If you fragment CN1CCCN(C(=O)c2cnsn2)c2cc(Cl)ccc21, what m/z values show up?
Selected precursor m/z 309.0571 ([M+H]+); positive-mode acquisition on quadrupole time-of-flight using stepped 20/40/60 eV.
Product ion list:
153.0217	0.09 = C7H6ClN2+
164.0266	0.18 = C9H7ClN+
165.0242	0.10
167.0378	1.00 = C8H8ClN2+
178.0425	0.11 = C10H9ClN+
179.0387	0.10 = C7H7N4S+
180.0440	0.11
195.0680	0.26 = C10H12ClN2+
196.0768	0.42
197.0714	0.13
223.0640	0.17 = C11H12ClN2O+
291.0470	0.10 = C13H12ClN4S+
309.0579	0.56 = C13H14ClN4OS+
